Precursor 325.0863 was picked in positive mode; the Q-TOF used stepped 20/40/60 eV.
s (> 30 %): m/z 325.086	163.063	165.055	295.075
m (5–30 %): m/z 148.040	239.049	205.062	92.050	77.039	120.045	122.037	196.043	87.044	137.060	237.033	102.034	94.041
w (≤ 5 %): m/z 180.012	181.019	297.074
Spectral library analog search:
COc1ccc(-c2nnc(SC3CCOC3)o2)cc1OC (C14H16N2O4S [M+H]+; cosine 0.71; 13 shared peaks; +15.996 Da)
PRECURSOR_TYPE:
[M+H]+
Enter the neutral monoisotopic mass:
324.0780
Suggest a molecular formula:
C14H16N2O5S
Which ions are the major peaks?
295.075 C13H15N2O4S+; 239.049 C10H11N2O3S+; 237.033 C10H9N2O3S+; 205.062 C10H9N2O3+; 137.060 C8H9O2+; 122.037 C7H6O2+; 87.044 C4H7O2+; 77.039 C6H5+
Substructures:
methoxy; thioether; benzene ring
Structure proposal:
COc1ccc(-c2nnc(SCC3COCO3)o2)cc1OC
